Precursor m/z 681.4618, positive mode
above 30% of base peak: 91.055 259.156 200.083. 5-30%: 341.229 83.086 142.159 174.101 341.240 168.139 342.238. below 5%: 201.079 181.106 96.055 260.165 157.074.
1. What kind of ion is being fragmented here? [2M+H]+
2. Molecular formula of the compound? C20H28N4O
3. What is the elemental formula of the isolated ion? C40H57N8O2+
4. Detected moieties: urea; benzene ring; pyrazole
5. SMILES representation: CCCN(C(=O)Nc1cnn(Cc2ccccc2)c1)C1CCCCC1
6. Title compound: 3-(1-benzyl-1H-pyrazol-4-yl)-1-cyclohexyl-1-propylurea
7. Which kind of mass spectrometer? Bruker timsTOF Pro 2
8. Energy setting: 60 eV
9. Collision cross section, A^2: 276.3
